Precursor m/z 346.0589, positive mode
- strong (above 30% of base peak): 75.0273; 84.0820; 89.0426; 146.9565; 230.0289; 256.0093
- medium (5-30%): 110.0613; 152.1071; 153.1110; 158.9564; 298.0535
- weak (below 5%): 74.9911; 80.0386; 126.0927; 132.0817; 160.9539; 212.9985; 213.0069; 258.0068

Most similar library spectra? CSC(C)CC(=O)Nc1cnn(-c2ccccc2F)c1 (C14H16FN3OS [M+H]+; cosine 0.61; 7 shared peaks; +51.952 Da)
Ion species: [M+H]+
Composition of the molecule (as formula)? C13H20BrN3OS
Formula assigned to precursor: C13H21BrN3OS+
Predicted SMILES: CSC(C)CC(=O)N1CCC(n2cc(Br)cn2)CC1
Instrument: Bruker timsTOF Pro 2
Which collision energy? 40 eV
CCS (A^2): 172.8
